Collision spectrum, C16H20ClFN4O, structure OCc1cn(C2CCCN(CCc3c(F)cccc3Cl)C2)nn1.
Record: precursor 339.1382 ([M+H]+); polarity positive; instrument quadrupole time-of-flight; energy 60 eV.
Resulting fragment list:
m/z|相対強度
74.0154|2.5
75.0238|11.5
84.0815|3.4
95.0301|3.5
96.0820|3.2
101.0393|100.0
102.0467|59.5
121.0453|50.4
129.0451|9.6
137.0160|48.3
157.0219|58.1
